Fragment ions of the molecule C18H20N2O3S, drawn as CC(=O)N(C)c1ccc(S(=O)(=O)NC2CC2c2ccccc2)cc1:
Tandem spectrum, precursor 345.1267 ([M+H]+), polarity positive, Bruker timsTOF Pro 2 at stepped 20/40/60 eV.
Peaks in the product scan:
30-100% at m/z 106.0656 / 122.0606 / 132.0816 / 148.0762 / 149.0839 / 212.0387 / 345.1275.
5-30% at m/z 77.0388 / 115.0546 / 117.0704.
